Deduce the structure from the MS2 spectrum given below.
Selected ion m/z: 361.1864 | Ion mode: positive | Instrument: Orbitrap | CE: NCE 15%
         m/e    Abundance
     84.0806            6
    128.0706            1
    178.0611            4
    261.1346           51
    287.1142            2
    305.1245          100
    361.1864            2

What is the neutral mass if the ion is [M+H]+? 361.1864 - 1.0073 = 360.1791 Da.
5 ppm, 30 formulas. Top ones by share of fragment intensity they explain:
C12H25N8O3P +1.1 ppm, 100%
C18H24N4O4 -1.8 ppm, 100%
C11H24N10O2S -3.7 ppm, 100%
Result: C18H24N4O4 (-1.8 ppm, RDBE 9). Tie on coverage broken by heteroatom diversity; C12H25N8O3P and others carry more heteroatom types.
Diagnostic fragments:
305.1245 C14H17N4O4+, loss of butene (C4H8)
261.1346 C13H17N4O2+, loss of C5H8O2 (Boc group as isobutene + CO2)
178.0611 C8H8N3O2+, loss of C10H17NO2
84.0806 C5H10N+, loss of C13H15N3O4; tetrahydropyridinium (piperidine type)
Correct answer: CC(C)(C)OC(=O)N1CCC(OCc2nc(-c3ccncc3)no2)CC1 with formula C18H24N4O4
